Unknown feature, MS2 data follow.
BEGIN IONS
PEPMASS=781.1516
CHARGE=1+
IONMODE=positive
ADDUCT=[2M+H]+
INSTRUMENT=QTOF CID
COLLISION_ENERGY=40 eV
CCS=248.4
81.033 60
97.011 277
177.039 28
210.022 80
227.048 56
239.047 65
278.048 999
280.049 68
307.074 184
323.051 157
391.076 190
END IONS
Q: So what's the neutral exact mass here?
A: 390.0708
Q: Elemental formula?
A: C18H18N2O4S2
Q: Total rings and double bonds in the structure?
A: 11
Q: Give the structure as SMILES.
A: c1c(S(=O)(=O)NCc2ccco2)ccc(C)c1C(=O)NCc1cccs1
Q: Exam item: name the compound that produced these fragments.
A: 5-{[(furan-2-yl)methyl]sulfamoyl}-2-methyl-N-[(thiophen-2-yl)methyl]benzamide
